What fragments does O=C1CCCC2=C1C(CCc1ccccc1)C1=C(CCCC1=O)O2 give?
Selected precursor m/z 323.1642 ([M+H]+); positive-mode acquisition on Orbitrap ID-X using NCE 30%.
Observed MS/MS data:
201.0909 9; 217.0860 24; 219.1016 100; 245.1173 9; 323.1642 7
